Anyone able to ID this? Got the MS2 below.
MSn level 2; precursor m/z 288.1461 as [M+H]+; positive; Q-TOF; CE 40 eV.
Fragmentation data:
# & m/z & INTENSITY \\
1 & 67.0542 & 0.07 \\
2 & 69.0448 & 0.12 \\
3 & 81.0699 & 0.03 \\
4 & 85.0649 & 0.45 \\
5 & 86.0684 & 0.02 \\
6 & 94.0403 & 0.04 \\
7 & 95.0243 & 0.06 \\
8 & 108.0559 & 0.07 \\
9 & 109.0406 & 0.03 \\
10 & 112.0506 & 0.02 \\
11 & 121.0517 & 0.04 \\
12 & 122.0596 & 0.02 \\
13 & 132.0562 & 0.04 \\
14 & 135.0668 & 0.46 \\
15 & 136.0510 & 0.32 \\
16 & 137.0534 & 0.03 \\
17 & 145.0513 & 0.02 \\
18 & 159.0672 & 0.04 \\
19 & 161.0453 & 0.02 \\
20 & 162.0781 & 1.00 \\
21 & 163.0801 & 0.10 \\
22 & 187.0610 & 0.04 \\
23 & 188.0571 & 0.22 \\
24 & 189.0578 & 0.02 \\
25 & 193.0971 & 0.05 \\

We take [M+H]+, so the intact neutral weighs 288.1461 - 1.0073 = 287.1388 Da.
Got 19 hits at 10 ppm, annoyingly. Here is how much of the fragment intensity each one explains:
C11H18FN5O3 -1.9 ppm, 89%
C14H17N5O2 +2.1 ppm, 95%
C12H22N3O3P -3.7 ppm, 94%
C14H17N5O2 explains the most fragment signal, so it is taken as the formula (+2.1 ppm, 9 rings plus double bonds).
Candidate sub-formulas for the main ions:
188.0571 C8H6N5O+, loss of C6H12O
162.0781 C7H8N5+, loss of C7H10O2
136.0510 C6H6N3O+, loss of C8H12N2O
85.0649 C5H9O+, loss of C9H9N5O
69.0448 C3H5N2+, loss of C11H13N3O2
Fragment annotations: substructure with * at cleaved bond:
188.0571 *C(=O)Nc1cncnc1-n1cccn1
162.0781 *Nc1cncnc1-n1cccn1
136.0510 *CC(=O)Nc1cncnc1*
85.0649 *C1CCCCO1
Confirmed: O=C(CC1CCCCO1)Nc1cncnc1-n1cccn1 (C14H17N5O2).
